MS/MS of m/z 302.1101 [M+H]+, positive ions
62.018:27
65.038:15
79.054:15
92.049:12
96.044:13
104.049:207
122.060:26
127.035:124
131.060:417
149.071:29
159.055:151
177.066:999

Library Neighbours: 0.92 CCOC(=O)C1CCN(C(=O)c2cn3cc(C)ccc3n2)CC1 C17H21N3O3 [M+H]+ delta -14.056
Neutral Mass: 301.1027
Candidate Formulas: C16H13F2N3O (+0.5 ppm), C11H25ClNO2PS (-1.3 ppm), C18H17ClFN (-1.8 ppm); 21 CHNOPSFCl formulas within 5 ppm
Formula: C16H13F2N3O
Precursor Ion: C16H14F2N3O+
Fragments: 159.055 C9H7N2O+, 131.060 C8H7N2+, 127.035 C7H5F2+, 104.049 C7H6N+
Groups: amide, benzene ring, pyridine, imidazole, aryl fluoride
Smiles: Cc1cccn2cc(C(=O)NCc3cc(F)cc(F)c3)nc12
Name: N-[(3,5-DIFLUOROPHENYL)METHYL]-8-METHYLIMIDAZO[1,2-A]PYRIDINE-2-CARBOXAMIDE
Instrument: Orbitrap ID-X
Collision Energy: NCE 60
